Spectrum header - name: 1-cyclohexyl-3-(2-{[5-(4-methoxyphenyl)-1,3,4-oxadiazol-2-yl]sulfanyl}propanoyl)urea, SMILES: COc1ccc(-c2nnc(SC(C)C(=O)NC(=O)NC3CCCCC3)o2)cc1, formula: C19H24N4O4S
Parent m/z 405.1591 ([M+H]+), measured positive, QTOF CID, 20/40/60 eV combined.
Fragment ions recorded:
Big peaks [30-100%]: [135.045 / 306.055 [C13H12N3O4S+] / 280.076 [C12H14N3O3S+]]
Mid-size peaks [5-30%]: [197.129 [C10H17N2O2+] / 115.051 [C4H7N2O2+] / 203.082 / 133.053 / 100.112 [C6H14N+] / 107.049 [C7H7O+]]
Small peaks [0-5%]: [77.039 [C6H5+] / 83.085 [C6H11+] / 147.081 / 175.051 [C9H7N2O2+] / 308.053 / 72.045 [C3H6NO+] / 282.074]
